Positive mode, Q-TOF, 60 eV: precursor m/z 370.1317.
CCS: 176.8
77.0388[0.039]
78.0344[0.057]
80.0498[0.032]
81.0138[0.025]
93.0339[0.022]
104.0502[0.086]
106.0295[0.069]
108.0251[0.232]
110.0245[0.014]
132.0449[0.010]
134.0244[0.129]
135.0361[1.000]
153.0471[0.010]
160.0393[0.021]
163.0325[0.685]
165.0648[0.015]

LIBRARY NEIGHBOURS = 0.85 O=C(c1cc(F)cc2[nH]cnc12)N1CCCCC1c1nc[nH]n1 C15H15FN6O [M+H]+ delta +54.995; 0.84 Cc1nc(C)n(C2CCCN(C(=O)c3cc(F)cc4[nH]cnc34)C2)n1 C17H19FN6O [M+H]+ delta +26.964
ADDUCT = [M+H]+
NEUTRAL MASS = 369.1237
FORMULA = C18H16FN5O3
DIAGNOSTIC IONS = 77.0388 = phenyl
SMILES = CNC(=O)c1ncoc1C1C2CC1N(C(=O)c1cc(F)cc3[nH]cnc13)C2
